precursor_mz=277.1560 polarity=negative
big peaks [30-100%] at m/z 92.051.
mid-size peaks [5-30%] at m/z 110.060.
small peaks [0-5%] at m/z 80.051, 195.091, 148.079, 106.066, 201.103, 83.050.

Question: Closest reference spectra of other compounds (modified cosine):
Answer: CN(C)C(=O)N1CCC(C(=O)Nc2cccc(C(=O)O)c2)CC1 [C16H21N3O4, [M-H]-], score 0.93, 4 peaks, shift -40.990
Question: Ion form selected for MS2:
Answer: [M-H]-
Question: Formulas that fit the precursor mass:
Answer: C15H22N2O3 (+0.8 ppm), C13H24F2N2S (+1.6 ppm), C9H23N6O2P (+4.6 ppm); 13 CHNOPSFCl formulas within 10 ppm
Question: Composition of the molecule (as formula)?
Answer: C15H22N2O3
Question: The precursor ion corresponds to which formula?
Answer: C15H21N2O3-
Question: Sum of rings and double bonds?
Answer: 6
Question: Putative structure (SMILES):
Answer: Cc1cc(C(=O)NC(CCO)C2CCOCC2)ccn1
Question: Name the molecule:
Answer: N-[3-hydroxy-1-(oxan-4-yl)propyl]-2-methylpyridine-4-carboxamide
Question: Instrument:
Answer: Bruker timsTOF Pro 2
Question: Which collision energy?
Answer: 60 eV
Question: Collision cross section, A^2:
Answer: 170.8
